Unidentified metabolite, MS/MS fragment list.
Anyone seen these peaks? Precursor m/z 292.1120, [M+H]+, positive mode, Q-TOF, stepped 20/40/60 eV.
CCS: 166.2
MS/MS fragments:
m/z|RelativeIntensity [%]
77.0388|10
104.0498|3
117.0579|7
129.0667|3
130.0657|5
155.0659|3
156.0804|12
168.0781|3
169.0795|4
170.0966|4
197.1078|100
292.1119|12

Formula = C14H17N3O2S
Smiles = CS(=O)(=O)NCc1nn(-c2ccccc2)c2c1CCC2
